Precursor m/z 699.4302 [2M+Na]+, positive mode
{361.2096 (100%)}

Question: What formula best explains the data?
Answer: C18H30N2O4
Question: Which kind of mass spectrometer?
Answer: Bruker timsTOF Pro 2
Question: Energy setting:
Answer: 20/40/60 eV combined
Question: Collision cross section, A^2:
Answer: 278.9
